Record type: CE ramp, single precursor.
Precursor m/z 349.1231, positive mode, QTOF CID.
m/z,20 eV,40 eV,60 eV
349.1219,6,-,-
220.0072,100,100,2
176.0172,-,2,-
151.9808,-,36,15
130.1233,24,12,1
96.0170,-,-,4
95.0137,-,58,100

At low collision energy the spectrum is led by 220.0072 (C10H6NO3S+); at high energy, 95.0137 (C5H3O2+) takes over.
Precursor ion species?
[M+H]+
Which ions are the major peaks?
220.0072 C10H6NO3S+, 151.9808 C6H2NO2S+, 130.1233 C7H16NO+, 95.0137 C5H3O2+
Elemental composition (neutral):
C17H20N2O4S
Enter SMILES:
CCN(CC1CCOC1)C(=O)c1ccsc1NC(=O)c1ccco1
